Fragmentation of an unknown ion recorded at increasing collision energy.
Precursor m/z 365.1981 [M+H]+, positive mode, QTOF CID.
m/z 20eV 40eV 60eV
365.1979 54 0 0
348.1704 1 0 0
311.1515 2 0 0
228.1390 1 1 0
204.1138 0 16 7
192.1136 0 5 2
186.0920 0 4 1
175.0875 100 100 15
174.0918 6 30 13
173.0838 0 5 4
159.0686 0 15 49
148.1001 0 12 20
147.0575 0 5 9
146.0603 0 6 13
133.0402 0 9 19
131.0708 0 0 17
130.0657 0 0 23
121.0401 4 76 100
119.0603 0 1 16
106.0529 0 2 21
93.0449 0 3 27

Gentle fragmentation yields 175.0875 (C10H11N2O+) as the main ion, while stronger fragmentation makes 121.0401 (C6H5N2O+) the main ion.
formula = C21H24N4O2
name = 6-[(cyclopropylmethyl)amino]-N-[2-(4-methoxy-1H-indol-3-yl)ethyl]pyridine-3-carboxamide
smiles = COc1cccc2[nH]cc(CCNC(=O)c3ccc(NCC4CC4)nc3)c12
